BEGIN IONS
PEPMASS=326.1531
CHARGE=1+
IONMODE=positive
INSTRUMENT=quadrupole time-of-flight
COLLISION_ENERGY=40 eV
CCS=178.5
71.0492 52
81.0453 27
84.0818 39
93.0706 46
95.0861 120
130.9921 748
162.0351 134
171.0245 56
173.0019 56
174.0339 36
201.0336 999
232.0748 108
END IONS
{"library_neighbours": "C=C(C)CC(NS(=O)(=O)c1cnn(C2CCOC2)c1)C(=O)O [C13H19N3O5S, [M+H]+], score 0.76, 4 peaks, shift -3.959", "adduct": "[M+H]+", "candidate_formulas": "C15H23N3O3S (-0.6 ppm), C13H22F3N3OS (+6.9 ppm), C10H21ClFN7O2 (+8.9 ppm); 38 CHNOPSFCl formulas within 10 ppm", "formula": "C15H23N3O3S", "fragments": "232.0748 C8H14N3O3S+, 173.0019 C5H5N2O3S+, 130.9921 C3H3N2O2S+, 95.0861 C7H11+, 71.0492 C4H7O+", "rdbe": "6", "smiles": "CN(C(C1CC1)C1CC1)S(=O)(=O)c1cnn(C2CCOC2)c1"}
